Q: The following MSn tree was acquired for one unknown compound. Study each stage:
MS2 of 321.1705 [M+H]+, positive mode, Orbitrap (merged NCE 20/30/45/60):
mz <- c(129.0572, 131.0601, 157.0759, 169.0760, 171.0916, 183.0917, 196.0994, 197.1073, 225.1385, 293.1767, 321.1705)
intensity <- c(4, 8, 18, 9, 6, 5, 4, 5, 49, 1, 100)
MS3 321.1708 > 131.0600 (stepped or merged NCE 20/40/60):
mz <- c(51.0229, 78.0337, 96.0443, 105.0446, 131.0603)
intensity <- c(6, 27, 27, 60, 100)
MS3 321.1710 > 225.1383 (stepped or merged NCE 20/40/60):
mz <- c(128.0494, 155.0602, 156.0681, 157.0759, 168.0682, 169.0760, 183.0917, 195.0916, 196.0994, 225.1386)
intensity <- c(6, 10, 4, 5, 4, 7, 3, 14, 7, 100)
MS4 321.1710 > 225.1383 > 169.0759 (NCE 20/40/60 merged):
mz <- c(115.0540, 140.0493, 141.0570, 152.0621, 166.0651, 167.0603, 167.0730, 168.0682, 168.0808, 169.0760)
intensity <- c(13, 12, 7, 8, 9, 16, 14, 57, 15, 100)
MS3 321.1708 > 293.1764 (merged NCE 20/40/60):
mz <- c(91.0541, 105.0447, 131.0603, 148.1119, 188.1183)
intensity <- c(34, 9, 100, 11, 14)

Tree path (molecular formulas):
C19H21N4O+ -(C11H14N2O)-> C8H7N2+
C19H21N4O+ -(C4H4N2O)-> C15H17N2+ -(C4H8)-> C11H9N2+
C19H21N4O+ -(CO)-> C18H21N4+
Formula: C19H20N4O
Smiles: c1ccc2c(N3CCC(COc4cnccn4)CC3)ccnc2c1
